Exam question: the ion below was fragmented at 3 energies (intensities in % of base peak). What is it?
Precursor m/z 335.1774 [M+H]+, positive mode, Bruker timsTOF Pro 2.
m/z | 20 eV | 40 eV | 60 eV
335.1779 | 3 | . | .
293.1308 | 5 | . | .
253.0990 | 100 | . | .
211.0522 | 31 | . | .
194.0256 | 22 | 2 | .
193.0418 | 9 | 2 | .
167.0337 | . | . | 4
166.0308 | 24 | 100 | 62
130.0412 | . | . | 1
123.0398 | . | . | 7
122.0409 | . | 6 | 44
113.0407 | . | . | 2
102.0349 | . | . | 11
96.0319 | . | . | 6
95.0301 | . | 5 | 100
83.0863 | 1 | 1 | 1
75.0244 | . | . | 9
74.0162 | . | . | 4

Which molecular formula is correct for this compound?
C18H23FN2O3
Report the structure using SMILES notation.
CC(C)N(C(=O)Cn1c(=O)oc2ccc(F)cc21)C1CCCCC1
